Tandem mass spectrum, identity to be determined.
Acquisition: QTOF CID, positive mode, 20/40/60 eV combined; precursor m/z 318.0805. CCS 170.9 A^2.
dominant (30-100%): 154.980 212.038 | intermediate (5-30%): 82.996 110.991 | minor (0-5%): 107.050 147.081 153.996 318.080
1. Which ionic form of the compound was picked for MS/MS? [M+H]+
2. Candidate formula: C16H15NO4S
3. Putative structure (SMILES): CC1COc2ccccc2CN1C(=O)c1ccc(C(=O)O)s1
